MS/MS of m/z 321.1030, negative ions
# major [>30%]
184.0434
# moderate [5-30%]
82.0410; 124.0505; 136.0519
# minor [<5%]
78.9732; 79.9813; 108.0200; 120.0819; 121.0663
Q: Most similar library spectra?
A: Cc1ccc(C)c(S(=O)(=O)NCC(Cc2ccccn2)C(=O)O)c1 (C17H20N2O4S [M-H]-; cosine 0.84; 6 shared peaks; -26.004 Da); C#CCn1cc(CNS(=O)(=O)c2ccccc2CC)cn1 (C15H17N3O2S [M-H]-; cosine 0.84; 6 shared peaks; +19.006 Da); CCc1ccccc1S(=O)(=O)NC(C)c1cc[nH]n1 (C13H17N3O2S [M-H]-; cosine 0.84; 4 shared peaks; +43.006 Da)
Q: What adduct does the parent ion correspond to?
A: [M-H]-
Q: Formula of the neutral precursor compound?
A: C14H18N4O3S
Q: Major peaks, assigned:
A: 184.0434 C8H10NO2S-; 136.0519 C6H6N3O-; 82.0410 C3H4N3-
Q: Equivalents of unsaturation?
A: 8
Q: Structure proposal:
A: CCc1ccccc1S(=O)(=O)NCCC(=O)Nc1ncc[nH]1
Q: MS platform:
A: Bruker timsTOF Pro 2
Q: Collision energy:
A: 40 eV
Q: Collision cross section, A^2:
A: 239.6
